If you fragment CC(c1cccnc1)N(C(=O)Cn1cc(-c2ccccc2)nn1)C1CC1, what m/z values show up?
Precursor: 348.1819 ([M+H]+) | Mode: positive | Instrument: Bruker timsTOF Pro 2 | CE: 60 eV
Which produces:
major (> 30 %): 106.065 [C7H8N+]
moderate (5–30 %): 77.039 [C6H5+]; 78.034 [C5H4N+]; 79.054 [C6H7+]; 91.054 [C7H7+]; 93.058 [C6H7N+]; 104.050 [C7H6N+]; 133.077 [C8H9N2+]
